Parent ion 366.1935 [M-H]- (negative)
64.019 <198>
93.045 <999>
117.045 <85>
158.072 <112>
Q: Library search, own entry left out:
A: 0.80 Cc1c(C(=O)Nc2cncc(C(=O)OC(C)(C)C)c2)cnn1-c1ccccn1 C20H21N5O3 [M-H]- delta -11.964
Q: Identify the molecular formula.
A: C20H25N5O2
Q: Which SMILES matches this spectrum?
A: Cc1c(C(=O)NC2CCN(C(=O)C3CC3)CC2C)cnn1-c1ccncc1
Q: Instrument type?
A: Orbitrap ID-X
Q: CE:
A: NCE 60%
